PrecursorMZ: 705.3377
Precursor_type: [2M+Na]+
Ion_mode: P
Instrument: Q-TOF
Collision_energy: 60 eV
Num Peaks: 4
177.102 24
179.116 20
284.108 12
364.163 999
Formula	C19H23N3O3
Fragments	364.163 C19H23N3NaO3+
Smiles	CCC(=O)NC1CCCN(C(=O)Cc2cc(-c3ccccc3)on2)C1
